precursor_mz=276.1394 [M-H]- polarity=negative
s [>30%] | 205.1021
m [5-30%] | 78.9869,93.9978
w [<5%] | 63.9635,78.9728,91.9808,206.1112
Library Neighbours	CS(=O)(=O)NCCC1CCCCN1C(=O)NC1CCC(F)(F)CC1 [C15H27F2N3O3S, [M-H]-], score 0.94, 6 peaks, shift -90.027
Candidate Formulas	C11H21ClFN5 (-1.0 ppm), C9H17F2N7O (+1.5 ppm), C11H23N3O3S (+2.4 ppm), C13H24ClNO3 (+8.0 ppm); 13 CHNOPSFCl formulas within 10 ppm
Formula	C11H23N3O3S
Smiles	CCNC(=O)N1CCCCC1CCNS(C)(=O)=O
Instrument	Bruker timsTOF Pro 2
Collision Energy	40 eV
Ccs	164.5
